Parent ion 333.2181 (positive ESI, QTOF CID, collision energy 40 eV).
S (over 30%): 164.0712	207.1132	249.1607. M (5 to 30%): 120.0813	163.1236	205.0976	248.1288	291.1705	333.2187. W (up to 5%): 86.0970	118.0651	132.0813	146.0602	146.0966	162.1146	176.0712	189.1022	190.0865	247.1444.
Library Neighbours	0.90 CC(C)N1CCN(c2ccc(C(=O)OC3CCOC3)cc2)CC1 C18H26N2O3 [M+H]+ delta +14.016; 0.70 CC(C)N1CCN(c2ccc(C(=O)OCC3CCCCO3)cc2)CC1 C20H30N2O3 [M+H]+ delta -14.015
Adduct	[M+H]+
Formula	C19H28N2O3
Fragments	249.1607 C14H21N2O2+; 248.1288 C14H18NO3+; 207.1132 C11H15N2O2+; 164.0712 C9H10NO2+; 163.1236 C10H15N2+
Groups	ester, tertiary amine, aniline nitrogen, benzene ring, piperazine
Name	oxan-4-yl 4-[4-(propan-2-yl)piperazin-1-yl]benzoate
Smiles	c1cc(N2CCN(C(C)C)CC2)ccc1C(=O)OC1CCOCC1
